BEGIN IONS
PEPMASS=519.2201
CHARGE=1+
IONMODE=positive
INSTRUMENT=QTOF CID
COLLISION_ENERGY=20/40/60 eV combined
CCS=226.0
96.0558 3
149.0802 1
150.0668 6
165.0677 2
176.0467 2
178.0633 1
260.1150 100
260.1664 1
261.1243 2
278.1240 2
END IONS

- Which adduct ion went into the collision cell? [2M+H]+
- What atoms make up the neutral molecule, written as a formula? C12H13N5O2
- SMILES: n1c(C2CC2)noc1C1CC(=O)N(c2cn[nH]c2)C1
